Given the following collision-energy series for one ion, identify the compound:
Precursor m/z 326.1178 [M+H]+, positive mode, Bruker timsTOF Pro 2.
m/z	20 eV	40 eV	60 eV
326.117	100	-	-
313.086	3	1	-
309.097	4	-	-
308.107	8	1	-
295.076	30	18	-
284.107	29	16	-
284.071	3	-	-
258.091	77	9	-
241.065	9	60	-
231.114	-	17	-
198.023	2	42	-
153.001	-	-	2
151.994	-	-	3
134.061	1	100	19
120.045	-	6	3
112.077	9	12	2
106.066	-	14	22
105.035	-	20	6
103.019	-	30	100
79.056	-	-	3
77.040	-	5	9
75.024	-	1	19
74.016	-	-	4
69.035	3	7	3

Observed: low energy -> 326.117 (C14H20N3O4S+) base peak; high energy -> 103.019 (C7H3O+) base peak.
- Assign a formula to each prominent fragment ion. 295.076 C13H15N2O4S+; 284.107 C12H18N3O3S+; 258.091 C10H16N3O3S+; 241.065 C10H13N2O3S+; 198.023 C8H8NO3S+; 134.061 C8H8NO+; 112.077 C6H10NO+; 106.066 C7H8N+
- Formula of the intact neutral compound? C14H19N3O4S
- SMILES: CNC(=O)c1ccc(S(=O)(=O)N2CCNC(=O)CC2C)cc1
